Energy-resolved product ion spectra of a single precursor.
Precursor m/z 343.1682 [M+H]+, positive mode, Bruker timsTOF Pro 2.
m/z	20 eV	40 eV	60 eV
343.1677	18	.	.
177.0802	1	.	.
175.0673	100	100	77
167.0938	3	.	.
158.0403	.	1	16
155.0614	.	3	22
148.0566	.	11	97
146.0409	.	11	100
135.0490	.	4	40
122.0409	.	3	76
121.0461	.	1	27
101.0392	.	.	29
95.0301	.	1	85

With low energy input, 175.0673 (C10H8FN2+) is the prominent product ion; with high energy input, 146.0409 (C9H5FN+) is.
What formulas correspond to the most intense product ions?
175.0673 C10H8FN2+; 158.0403 C10H5FN+; 146.0409 C9H5FN+; 95.0301 C6H4F+
From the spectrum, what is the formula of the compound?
C17H19FN6O
Annotated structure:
COC1CN(Cc2cnn(-c3ccc(F)cc3)c2)CC1c1c[nH]nn1
Which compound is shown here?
4-[(3S,4S)-1-{[1-(4-fluorophenyl)-1H-pyrazol-4-yl]methyl}-4-methoxypyrrolidin-3-yl]-1H-1,2,3-triazole
